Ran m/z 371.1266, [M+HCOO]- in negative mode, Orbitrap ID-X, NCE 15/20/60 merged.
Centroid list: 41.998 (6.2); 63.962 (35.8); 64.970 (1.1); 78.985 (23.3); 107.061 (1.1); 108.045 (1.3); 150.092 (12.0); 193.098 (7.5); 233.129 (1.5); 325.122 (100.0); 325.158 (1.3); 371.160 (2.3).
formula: C15H22N2O4S
fragments: 325.122 C15H21N2O4S-; 78.985 CH3O2S-; 63.962 O2S-
neutral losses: CH2O2 (formic acid from the adduct) to 325.122
smiles: CC(C)Cc1cc(C(=O)NC2(C)CCS(=O)(=O)C2)cc(=O)[nH]1
